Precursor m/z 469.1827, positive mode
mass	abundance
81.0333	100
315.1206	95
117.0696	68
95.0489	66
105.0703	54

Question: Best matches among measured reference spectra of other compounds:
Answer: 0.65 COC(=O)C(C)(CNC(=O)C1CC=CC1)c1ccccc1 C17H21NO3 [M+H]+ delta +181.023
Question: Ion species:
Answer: [M+Na]+
Question: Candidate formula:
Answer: C24H30O8
Question: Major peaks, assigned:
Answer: 315.1206 C16H20NaO5+, 117.0696 C9H9+, 105.0703 C8H9+, 95.0489 C6H7O+, 81.0333 C5H5O+
Question: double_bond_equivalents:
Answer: 10
Question: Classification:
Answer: Dicarboxylic acids and derivatives
Question: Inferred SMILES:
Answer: CC(=O)OCC12C(=O)CC(C)C3(CC(c4ccoc4)OC3OC(C)=O)C1CCCC21CO1
Question: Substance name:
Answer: Gnaphalidin
Question: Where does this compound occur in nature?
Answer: Teucrium gnaphalodes
Question: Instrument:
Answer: Orbitrap ID-X
Question: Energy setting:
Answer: 60% (normalized)
